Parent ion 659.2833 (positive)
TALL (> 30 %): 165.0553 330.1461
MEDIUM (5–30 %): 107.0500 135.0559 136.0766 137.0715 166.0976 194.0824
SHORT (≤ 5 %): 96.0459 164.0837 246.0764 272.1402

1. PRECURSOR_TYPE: [2M+H]+
2. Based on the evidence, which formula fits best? C17H19N3O4
3. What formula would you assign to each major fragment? 330.1461 C17H20N3O4+; 194.0824 C10H12NO3+; 166.0976 C8H12N3O+; 165.0553 C9H9O3+; 137.0715 C7H9N2O+; 136.0766 C8H10NO+; 135.0559 C7H7N2O+; 107.0500 C7H7O+
4. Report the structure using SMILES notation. Cc1ncc(C(=O)N(C)Cc2ccc(OCC(=O)O)cc2)c(C)n1
5. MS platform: Bruker timsTOF Pro 2
6. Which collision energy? 60 eV
7. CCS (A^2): 231.6
